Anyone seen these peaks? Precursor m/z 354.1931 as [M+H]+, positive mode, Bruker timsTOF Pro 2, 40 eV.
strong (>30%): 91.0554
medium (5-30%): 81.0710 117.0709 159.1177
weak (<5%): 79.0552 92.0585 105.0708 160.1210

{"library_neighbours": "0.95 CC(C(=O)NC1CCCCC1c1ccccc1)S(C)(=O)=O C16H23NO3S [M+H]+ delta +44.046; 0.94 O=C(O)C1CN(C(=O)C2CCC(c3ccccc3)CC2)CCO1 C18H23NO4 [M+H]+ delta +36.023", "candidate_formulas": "C19H23N5O2 (+1.8 ppm), C17H28N3O3P (-2.8 ppm), C13H25F2N5O4 (-4.6 ppm), C12H28FN7S2 (+7.5 ppm), C16H33ClNO3P (-8.0 ppm); 35 CHNOPSFCl formulas within 10 ppm", "formula": "C19H23N5O2", "fragments": "159.1177 C12H15+; 117.0709 C9H9+; 91.0554 C7H7+; 81.0710 C6H9+", "diagnostic_ions": "91.0554 = benzyl/tropylium", "smiles": "NC(=O)c1cn(C2CN(C(=O)C3CCC(c4ccccc4)CC3)C2)nn1", "name": "1-[1-(4-phenylcyclohexanecarbonyl)azetidin-3-yl]-1H-1,2,3-triazole-4-carboxamide"}
